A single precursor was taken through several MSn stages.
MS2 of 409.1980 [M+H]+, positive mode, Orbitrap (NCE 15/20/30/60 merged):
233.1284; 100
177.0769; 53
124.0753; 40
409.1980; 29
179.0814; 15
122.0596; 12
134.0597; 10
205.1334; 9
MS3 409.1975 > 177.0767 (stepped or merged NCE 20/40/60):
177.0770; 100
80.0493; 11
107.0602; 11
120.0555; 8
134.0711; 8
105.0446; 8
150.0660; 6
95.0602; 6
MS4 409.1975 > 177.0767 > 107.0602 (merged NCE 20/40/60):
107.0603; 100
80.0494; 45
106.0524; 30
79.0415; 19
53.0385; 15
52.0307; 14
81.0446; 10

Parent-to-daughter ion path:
C21H25N6O3+ -(C13H16N2O2)-> C8H9N4O+ -(C2H2N2O)-> C6H7N2+
1. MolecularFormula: C21H24N6O3
2. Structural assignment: Cn1cc(-c2cnc(OC3CCN(C(=O)c4noc5c4CCCC5)CC3)nc2)cn1
